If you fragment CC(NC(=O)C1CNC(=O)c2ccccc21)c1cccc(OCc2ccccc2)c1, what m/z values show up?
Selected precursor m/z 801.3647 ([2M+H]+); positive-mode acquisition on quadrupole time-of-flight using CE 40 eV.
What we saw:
91.055, 6; 120.081, 7; 162.056, 20; 191.082, 100; 211.112, 58; 281.128, 9; 282.113, 6; 401.186, 7
